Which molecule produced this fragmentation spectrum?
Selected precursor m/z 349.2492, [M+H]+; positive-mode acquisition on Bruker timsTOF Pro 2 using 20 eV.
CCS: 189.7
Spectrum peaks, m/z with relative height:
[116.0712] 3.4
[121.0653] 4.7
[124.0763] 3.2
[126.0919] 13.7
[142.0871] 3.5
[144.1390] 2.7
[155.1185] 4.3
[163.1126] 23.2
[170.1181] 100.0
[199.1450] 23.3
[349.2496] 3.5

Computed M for [M+H]+: 349.2492 - 1.0073 = 348.2419
Only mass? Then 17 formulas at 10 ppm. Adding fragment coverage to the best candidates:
C17H33FN2O4 -1.5 ppm, 83%
C20H32N2O3 +1.8 ppm, 100%
C14H33N6O2P +4.8 ppm, 85%
C13H29FN8O2 +6.2 ppm, 85%
C17H36N2O3S -7.9 ppm, 83%
The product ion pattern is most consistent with C20H32N2O3 (mass error +1.8 ppm, RDBE 6).
What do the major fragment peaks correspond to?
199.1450 C10H19N2O2+, loss of C10H14O
170.1181 C9H16NO2+, loss of C11H17NO
163.1126 C11H15O+, loss of C9H18N2O2
155.1185 C8H15N2O+, loss of C12H18O2
142.0871 C7H12NO2+, loss of C13H21NO
126.0919 C7H12NO+, loss of C13H21NO2
121.0653 C8H9O+, loss of C12H24N2O2
Identification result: 3-(ethoxymethyl)-N-[(2-methyl-4-propoxyphenyl)methyl]piperidine-1-carboxamide (C20H32N2O3) with SMILES c1cc(CNC(=O)N2CCCC(COCC)C2)c(C)cc1OCCC.
